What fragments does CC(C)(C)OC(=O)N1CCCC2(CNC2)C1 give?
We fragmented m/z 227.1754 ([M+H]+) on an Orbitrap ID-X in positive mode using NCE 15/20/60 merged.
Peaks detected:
44.049 3 C2H6N+
57.070 3 C4H9+
70.065 6 C4H8N+
81.069 3 C6H9+
82.065 5 C5H8N+
84.080 3 C5H10N+
96.080 5 C6H10N+
98.096 7 C6H12N+
110.096 19 C7H12N+
142.086 6 C7H12NO2+
171.113 100 C8H15N2O2+
